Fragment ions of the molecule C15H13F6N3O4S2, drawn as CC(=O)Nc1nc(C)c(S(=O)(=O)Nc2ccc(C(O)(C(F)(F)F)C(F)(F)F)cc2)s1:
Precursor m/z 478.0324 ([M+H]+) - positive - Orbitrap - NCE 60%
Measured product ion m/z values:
30-100%: 87.0135, 114.0244, 190.0476
5-30%: 42.0337, 59.9900, 71.9900, 113.0166, 129.0115, 130.0194, 176.9789
0-5%: 44.9792, 54.0337
